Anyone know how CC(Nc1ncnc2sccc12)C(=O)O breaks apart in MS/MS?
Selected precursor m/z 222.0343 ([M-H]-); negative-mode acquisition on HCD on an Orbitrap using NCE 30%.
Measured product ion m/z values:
[{135.0022, 29}(C6H3N2S-) {150.0129, 43}(C6H4N3S-) {163.0208, 4}(C7H5N3S-) {178.0441, 100}(C8H8N3S-) {222.0339, 8}(C9H8N3O2S-)]
